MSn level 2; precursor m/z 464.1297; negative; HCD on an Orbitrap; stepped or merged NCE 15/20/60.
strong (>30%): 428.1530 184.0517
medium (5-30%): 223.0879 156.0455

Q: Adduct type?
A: [M+Cl]-
Q: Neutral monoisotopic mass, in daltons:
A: 429.1601
Q: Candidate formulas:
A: C24H20FN5O2 (+0.5 ppm), C13H28ClF4N5O2S (+3.4 ppm), C19H20F5N5O (+3.5 ppm), C21H26F3NO3S (+4.1 ppm), C19H29ClN3O4P (+4.4 ppm); 83 CHNOPSFCl formulas within 5 ppm
Q: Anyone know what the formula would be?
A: C24H20FN5O2
Q: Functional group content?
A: amide, benzene ring, pyridine, pyrazole, aryl fluoride
Q: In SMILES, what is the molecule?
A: CC(NC(=O)c1cn[nH]c1-c1ccccc1F)c1ccc(NC(=O)c2ccncc2)cc1
